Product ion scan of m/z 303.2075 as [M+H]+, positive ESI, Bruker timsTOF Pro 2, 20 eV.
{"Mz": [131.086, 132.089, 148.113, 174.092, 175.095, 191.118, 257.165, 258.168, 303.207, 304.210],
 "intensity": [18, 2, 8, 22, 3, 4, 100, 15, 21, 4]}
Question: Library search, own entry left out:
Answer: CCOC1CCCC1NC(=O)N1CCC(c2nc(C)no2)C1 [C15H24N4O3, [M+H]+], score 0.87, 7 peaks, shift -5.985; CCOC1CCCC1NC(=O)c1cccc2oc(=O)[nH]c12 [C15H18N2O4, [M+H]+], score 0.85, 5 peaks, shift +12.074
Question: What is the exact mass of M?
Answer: 302.1994
Question: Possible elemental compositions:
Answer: C11H26N8S (+0.4 ppm), C18H26N2O2 (+2.6 ppm), C16H31O3P (-2.8 ppm), C11H23FN8O (+7.7 ppm); 11 CHNOPSFCl formulas within 10 ppm
Question: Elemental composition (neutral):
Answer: C18H26N2O2
Question: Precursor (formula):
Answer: C18H27N2O2+
Question: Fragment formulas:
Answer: 257.165 C16H21N2O+, 191.118 C11H15N2O+, 174.092 C11H12NO+, 148.113 C10H14N+, 131.086 C10H11+
Question: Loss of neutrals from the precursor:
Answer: C2H6O (ethanol) to 257.165
Question: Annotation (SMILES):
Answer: CCOC1CCCC1NC(=O)N1Cc2ccccc2CC1C
